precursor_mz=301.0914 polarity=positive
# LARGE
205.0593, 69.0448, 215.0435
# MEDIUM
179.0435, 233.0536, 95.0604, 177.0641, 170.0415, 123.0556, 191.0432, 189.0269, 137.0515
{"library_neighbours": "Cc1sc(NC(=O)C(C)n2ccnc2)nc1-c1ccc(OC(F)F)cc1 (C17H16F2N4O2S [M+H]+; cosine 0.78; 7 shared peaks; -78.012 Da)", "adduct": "[M+H]+", "neutral_mass": "300.0834", "formula": "C12H11F3N4O2", "precursor_ion": "C12H12F3N4O2+", "groups": "amide; pyridine; imidazole; trifluoromethyl", "smiles": "O=c1[nH]cc(C(F)(F)F)cc1NC(=O)C(C)n1ccnc1", "instrument": "Bruker timsTOF Pro 2", "collision_energy": "40 eV", "ccs": "170.5"}
